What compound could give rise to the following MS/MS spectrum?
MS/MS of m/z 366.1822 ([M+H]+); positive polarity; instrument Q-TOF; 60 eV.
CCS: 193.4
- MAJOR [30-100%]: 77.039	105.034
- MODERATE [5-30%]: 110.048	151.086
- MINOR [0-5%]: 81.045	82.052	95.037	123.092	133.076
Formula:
C21H23N3O3
Which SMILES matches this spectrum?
c1ccccc1C(=O)N1CCC(C(=O)N2CC(C)Oc3ncccc32)CC1
